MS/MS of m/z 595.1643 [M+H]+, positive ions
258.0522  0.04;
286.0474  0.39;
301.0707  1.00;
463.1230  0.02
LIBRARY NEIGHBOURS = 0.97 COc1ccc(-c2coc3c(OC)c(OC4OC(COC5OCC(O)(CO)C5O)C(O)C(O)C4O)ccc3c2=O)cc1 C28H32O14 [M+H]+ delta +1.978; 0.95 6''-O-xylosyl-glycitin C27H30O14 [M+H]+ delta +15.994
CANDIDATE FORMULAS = C27H30O15 (-2.4 ppm), C18H27ClN10O11 (+3.5 ppm), C20H36ClN2O14P (-3.8 ppm), C22H30N2O17 (+4.3 ppm), C20H36ClFN4O9S2 (-4.4 ppm); 452 CHNOPSFCl formulas within 5 ppm
FORMULA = C27H30O15
PRECURSOR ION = C27H31O15+
CLASS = Phenylpropanoids and polyketides > Flavonoids
NP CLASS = Shikimates and Phenylpropanoids; Flavonoids
SMILES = COc1cc(-c2cc(=O)c3c(O)cc(OC4OC(CO)C(O)C(O)C4OC4OCC(O)(CO)C4O)cc3o2)ccc1O
NAME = 3'-Methoxyapiin
REPORTED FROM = Apium graveolens
INSTRUMENT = Orbitrap ID-X
COLLISION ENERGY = NCE 20/30/60 merged
